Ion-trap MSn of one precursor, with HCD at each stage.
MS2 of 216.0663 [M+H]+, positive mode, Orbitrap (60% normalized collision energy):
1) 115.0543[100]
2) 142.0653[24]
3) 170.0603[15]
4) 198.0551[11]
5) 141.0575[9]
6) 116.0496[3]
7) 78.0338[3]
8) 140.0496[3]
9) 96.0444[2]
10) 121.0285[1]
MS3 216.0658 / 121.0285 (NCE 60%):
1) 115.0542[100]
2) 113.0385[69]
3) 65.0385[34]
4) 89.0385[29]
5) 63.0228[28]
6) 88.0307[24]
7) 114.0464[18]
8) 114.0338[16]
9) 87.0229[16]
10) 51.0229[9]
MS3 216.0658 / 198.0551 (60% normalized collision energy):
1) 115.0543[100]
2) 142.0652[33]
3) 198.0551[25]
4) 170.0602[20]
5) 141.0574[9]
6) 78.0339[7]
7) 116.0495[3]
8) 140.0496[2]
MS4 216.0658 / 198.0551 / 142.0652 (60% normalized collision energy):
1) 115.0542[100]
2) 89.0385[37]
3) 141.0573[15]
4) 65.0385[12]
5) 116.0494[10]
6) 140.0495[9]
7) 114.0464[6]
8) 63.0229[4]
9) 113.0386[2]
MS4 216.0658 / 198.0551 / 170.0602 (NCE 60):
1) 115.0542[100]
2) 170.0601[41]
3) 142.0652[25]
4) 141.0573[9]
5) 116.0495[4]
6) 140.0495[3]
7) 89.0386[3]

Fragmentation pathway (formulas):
C12H10NO3+, minus H2O gives C12H8NO2+, minus C2O2 gives C10H8N+
C12H10NO3+, minus H2O gives C12H8NO2+, minus CO gives C11H8NO+
1. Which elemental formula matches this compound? C12H9NO3
2. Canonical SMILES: O=C(O)c1ncccc1Oc1ccccc1
